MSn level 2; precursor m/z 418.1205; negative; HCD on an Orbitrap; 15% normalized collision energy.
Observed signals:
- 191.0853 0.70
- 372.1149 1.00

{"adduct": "[M+HCOO]-", "formula": "C16H24ClN3O3S", "fragments": "372.1149 C16H23ClN3O3S-, 191.0853 C7H15N2O2S-", "smiles": "CS(=O)(=O)NCC1CCCCN1C(=O)NCCc1ccc(Cl)cc1"}
